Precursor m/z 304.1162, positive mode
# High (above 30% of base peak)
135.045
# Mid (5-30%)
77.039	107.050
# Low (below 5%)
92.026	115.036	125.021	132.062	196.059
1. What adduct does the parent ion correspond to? [M+H]+
2. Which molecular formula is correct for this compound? C14H16F3NO3
3. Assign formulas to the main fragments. 135.045 C8H7O2+, 115.036 C6H5F2+, 107.050 C7H7O+
4. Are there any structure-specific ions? 135.045 = methylenedioxybenzyl or methoxybenzoyl
5. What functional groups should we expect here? amide; alcohol; methoxy; benzene ring; piperidine; trifluoromethyl
6. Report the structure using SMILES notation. C1CC(O)(C(F)(F)F)CCN1C(=O)c1ccc(OC)cc1
7. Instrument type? Bruker timsTOF Pro 2
8. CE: 40 eV
9. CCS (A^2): 164.7
